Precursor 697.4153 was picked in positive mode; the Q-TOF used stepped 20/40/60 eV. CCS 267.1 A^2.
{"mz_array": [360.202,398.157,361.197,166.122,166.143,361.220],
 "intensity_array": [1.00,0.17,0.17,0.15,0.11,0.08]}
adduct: [2M+Na]+
formula: C16H27N5O3
smiles: COc1ncnc(N(C)C)c1NC(=O)N1CCOC(C(C)(C)C)C1
name: 2-tert-butyl-N-[4-(dimethylamino)-6-methoxypyrimidin-5-yl]morpholine-4-carboxamide
